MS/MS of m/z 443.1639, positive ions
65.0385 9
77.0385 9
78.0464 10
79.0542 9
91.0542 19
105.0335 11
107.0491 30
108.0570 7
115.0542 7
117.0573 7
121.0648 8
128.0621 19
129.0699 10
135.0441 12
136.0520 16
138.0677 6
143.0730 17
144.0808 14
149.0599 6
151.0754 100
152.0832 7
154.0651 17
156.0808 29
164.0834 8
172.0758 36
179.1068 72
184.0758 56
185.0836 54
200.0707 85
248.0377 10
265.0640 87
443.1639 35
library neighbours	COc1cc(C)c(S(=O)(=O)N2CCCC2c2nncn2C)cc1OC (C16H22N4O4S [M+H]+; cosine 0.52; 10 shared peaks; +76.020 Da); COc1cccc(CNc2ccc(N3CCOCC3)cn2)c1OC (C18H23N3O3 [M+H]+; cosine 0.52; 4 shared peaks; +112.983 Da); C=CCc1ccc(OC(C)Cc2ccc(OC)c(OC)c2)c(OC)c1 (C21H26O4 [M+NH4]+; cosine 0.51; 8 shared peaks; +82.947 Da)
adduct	[M+H]+
formula	C23H26N2O5S
fragments	265.0640 C12H13N2O3S+; 184.0758 C12H10NO+; 179.1068 C11H15O2+; 172.0758 C11H10NO+; 156.0808 C11H10N+; 151.0754 C9H11O2+; 107.0491 C7H7O+; 91.0542 C7H7+
smiles	COc1ccc(CC(C)NS(=O)(=O)c2cc3c4c(c2)c(C)cc(=O)n4CC3)cc1OC
instrument	Orbitrap ID-X, MSn scans merged into one pseudo-MS2
collision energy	NCE 20/40/45/60 merged
